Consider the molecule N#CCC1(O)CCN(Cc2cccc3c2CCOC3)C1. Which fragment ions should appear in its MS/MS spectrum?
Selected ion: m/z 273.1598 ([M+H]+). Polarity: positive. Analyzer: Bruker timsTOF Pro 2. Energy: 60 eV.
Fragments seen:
- large: 91.055,115.055,117.070
